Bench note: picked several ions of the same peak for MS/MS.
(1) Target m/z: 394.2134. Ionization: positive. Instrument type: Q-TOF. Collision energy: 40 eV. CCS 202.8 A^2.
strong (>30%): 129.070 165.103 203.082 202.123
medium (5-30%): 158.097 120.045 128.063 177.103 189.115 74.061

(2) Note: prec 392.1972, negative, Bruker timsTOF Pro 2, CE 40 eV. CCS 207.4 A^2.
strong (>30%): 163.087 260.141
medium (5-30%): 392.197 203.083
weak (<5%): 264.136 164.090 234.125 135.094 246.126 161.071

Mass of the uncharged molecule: 393.2061 from 394.2134 as [M+H]+; 393.2045 from 392.1972 as [M-H]-.
Which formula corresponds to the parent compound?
C23H27N3O3
Assign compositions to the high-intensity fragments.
from the [M+H]+ precursor, 203.082 C11H11N2O2+, 202.123 C13H16NO+, 165.103 C9H13N2O+, 158.097 C11H12N+, 129.070 C10H9+
Molecular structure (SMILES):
CN(C)C(=O)c1cccc(NC(=O)CN2CCOC3(CCc4ccccc43)C2)c1
